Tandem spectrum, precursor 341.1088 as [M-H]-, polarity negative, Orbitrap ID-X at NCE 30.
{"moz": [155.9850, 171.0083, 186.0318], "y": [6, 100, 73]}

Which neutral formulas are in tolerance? C12H13F3N8O (-1.1 ppm), C15H23N2O3PS (-1.8 ppm), C16H23ClN2O2S (-2.3 ppm), C17H24ClO3P (+2.7 ppm); 37 CHNOPSFCl formulas within 5 ppm. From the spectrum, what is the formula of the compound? C16H23ClN2O2S. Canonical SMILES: COc1cc(NC(=S)NC2CCCCCC2)c(OC)cc1Cl.
